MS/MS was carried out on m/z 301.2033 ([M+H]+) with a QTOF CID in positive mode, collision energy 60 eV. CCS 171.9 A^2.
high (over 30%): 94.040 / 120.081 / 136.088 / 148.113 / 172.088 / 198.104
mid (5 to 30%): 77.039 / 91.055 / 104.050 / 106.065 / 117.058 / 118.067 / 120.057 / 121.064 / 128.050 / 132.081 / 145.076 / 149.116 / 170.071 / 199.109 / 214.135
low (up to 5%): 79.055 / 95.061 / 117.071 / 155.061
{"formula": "C17H24N4O", "smiles": "CCN(C)C(C(=O)Nc1cc(C(C)C)n[nH]1)c1ccccc1"}
